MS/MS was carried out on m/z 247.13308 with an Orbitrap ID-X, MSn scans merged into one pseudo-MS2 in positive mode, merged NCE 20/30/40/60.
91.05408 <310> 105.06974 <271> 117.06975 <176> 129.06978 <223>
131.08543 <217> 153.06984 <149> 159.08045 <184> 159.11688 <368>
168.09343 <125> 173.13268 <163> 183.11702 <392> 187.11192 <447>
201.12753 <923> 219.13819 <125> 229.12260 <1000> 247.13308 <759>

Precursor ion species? [M+H-2H2O]+
What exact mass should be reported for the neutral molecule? 282.1467
Proposed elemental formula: C15H22O5
Compound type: Lipids and lipid-like molecules > Prenol lipids > Terpene lactones
Structure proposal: C(CC1C(C)CCC2C(=C)C(=O)OC2C1(C)O)C(=O)O
